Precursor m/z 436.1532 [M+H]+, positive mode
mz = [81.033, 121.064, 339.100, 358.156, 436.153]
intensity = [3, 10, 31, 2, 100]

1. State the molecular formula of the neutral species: C23H22ClN5O2
2. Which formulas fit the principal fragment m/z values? 339.100 C18H16ClN4O+; 81.033 C5H5O+
3. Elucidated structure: c1(Cl)ccccc1-c1cc2c(N3CCCC(C(=O)NCc4ccco4)C3)nccn2n1
4. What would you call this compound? 1-[2-(2-CHLOROPHENYL)PYRAZOLO[1,5-A]PYRAZIN-4-YL]-N-[(FURAN-2-YL)METHYL]PIPERIDINE-3-CARBOXAMIDE
5. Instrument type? Orbitrap ID-X
6. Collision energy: NCE 20
